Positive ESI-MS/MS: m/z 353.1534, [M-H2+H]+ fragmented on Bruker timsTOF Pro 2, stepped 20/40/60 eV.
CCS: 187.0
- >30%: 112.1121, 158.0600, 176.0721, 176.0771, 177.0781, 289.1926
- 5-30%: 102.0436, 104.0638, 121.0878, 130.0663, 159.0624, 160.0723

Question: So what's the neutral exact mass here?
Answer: 354.1613
Question: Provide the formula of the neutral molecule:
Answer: C17H26N2O4S
Question: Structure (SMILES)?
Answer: CCC1CCN(S(=O)(=O)N(C)c2cccc(CCC(=O)O)c2)CC1
